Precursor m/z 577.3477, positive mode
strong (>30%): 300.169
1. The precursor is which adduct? [2M+Na]+
2. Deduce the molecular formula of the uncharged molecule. C15H23N3O2
3. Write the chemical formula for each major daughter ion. 300.169 C15H23N3NaO2+
4. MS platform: Bruker timsTOF Pro 2
5. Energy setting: 40 eV
6. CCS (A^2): 245.0
